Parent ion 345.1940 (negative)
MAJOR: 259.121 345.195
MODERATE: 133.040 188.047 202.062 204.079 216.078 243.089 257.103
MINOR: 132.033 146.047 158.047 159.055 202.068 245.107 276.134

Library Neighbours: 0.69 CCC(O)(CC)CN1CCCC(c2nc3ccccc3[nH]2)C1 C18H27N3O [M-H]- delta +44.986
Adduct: [M-H]-
Formula: C18H26N4O3
Name: 5-[4-(2-hydroxy-3,3-dimethylbutyl)piperazine-1-carbonyl]-2,3-dihydro-1H-1,3-benzodiazol-2-one
Smiles: CC(C)(C)C(O)CN1CCN(C(=O)c2ccc3[nH]c(=O)[nH]c3c2)CC1
Instrument: Bruker timsTOF Pro 2
Collision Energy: 40 eV
Ccs: 200.6
